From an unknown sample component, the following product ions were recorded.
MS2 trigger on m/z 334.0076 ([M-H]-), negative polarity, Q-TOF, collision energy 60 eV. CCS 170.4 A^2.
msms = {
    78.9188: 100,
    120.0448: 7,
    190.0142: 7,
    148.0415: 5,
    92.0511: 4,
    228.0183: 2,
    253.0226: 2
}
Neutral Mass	335.0157
Precursor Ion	C15H13BrNO3-
Diagnostic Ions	78.9188 = bromide
Formula	C15H14BrNO3
Smiles	COc1cc(Br)ccc1C(=O)Nc1ccc(O)cc1C
